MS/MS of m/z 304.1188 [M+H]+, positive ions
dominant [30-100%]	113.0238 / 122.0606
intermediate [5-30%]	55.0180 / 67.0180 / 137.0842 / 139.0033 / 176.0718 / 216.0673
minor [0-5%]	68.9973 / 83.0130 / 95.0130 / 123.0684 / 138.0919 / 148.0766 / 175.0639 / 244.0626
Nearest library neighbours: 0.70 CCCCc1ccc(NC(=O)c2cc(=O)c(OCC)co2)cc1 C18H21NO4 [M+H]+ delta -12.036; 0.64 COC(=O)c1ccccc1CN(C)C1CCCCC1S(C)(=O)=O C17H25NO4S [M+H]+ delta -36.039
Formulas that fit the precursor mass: C9H23ClN3O4P (+0.2 ppm), C17H13N5O (-1.6 ppm), C16H17NO5 (+2.8 ppm), C14H22FNOS2 (-3.8 ppm); 18 CHNOPSFCl formulas within 5 ppm
Empirical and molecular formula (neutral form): C16H17NO5
Proposed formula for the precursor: C16H18NO5+
Q: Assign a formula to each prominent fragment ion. 137.0842 C8H11NO+, 122.0606 C7H8NO+, 113.0238 C5H5O3+
Write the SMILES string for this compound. CCOc1coc(C(=O)Nc2cc(C)ccc2OC)cc1=O
Which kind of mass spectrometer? Orbitrap ID-X
Energy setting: NCE 60
